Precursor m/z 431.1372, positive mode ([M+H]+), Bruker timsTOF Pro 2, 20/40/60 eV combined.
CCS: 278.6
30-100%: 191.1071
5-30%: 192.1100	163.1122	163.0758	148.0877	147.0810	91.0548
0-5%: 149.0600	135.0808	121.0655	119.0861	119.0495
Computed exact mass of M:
430.1295
What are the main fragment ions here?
191.1071 C12H15O2+, 163.1122 C11H15O+, 163.0758 C10H11O2+, 147.0810 C10H11O+, 91.0548 C7H7+
Which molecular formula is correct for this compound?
C22H23ClN2O5
Unsaturation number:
12
Substructures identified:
amide, benzene ring, aryl chloride
Predicted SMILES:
CCOc1cc2c(cc1CNC(=O)CCn1c(=O)oc3cc(Cl)ccc31)OC(C)C2
